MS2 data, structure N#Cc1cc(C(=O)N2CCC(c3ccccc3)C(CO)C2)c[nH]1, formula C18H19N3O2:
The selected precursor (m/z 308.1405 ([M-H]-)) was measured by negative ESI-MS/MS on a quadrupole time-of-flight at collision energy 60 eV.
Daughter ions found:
<x>90.0232 91.0307 116.0254 117.0457 118.0178 119.0255 146.0352 160.0523 276.1133</x>
<rel>1.000 0.334 0.045 0.033 0.136 0.063 0.100 0.191 0.038</rel>
<ion>"C5H2N2-" "C5H3N2-" "C6H2N3-" "C7H5N2-" "C6H2N2O-" "C6H3N2O-" "C7H4N3O-" "C8H6N3O-" "C17H14N3O-"</ion>
